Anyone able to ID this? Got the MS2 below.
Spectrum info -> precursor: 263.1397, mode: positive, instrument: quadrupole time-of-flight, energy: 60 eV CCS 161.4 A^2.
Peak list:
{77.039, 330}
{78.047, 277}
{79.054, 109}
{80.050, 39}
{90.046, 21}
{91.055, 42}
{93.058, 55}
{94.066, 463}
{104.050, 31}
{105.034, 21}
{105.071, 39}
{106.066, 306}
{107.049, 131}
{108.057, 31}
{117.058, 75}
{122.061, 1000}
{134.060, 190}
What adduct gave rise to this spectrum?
[M+H-NH3]+
Provide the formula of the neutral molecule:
C14H21N3O3
Structure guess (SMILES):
CCCOc1cc(C)ccc1NC(C)C(=O)NC(N)=O
